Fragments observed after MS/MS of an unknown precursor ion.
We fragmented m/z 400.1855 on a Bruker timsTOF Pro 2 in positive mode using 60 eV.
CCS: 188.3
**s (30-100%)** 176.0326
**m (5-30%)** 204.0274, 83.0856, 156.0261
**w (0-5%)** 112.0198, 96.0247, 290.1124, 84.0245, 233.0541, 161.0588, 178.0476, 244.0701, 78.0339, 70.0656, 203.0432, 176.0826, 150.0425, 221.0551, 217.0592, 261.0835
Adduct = [M+H]+
Neutral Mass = 399.1770
Fragments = 290.1124 C12H15F3N3O2+, 244.0701 C10H9F3N3O+, 233.0541 C9H8F3N2O2+, 204.0274 C8H5F3NO2+, 178.0476 C7H7F3NO+, 176.0326 C7H5F3NO+, 156.0261 C7H4F2NO+, 83.0856 C6H11+
Formula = C19H24F3N3O3
Smiles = O=C(NC1CCN(C(=O)C2CCCCC2)C1)c1ncccc1OCC(F)(F)F
